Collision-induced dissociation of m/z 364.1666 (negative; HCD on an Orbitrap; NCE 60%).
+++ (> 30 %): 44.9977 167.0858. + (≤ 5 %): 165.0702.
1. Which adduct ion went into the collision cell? [M+HCOO]-
2. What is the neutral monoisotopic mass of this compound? 319.1685
3. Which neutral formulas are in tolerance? C20H21N3O (-0.2 ppm), C14H26ClF4N (-1.9 ppm), C17H22FN3O2 (-3.8 ppm); 11 CHNOPSFCl formulas within 5 ppm
4. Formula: C20H21N3O
5. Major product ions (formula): 167.0858 C13H11-; 165.0702 C13H9-
6. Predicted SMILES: c1ccc(C(C(=O)NCCCn2ccnc2)c2ccccc2)cc1
